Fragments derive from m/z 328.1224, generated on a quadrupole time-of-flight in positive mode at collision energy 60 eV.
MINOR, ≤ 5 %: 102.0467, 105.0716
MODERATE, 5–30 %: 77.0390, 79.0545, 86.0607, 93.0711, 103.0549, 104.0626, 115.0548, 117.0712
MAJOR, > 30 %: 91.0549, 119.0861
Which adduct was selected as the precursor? [M+H]+
Monoisotopic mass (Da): 327.1140
Best-matching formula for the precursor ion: C15H22NO5S+
Base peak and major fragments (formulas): 119.0861 C9H11+; 117.0712 C9H9+; 104.0626 C8H8+; 103.0549 C8H7+; 86.0607 C4H8NO+
Fragment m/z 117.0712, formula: C9H9+
Single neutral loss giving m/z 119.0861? C6H11NO5S
Are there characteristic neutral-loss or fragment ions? 77.0390 = phenyl
Elemental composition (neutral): C15H21NO5S
Total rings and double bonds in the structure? 6
Anyone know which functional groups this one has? carboxylic acid; sulfonamide; benzene ring; morpholine
Structural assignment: Cc1cc(C)c(S(=O)(=O)N2CCOCC2CC(=O)O)c(C)c1
What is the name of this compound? 2-[4-(2,4,6-trimethylbenzenesulfonyl)morpholin-3-yl]acetic acid
